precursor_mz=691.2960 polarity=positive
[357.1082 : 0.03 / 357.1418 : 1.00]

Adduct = [2M+Na]+
Formula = C17H22N2O5
Instrument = Bruker timsTOF Pro 2
Collision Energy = 40 eV
Ccs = 246.2
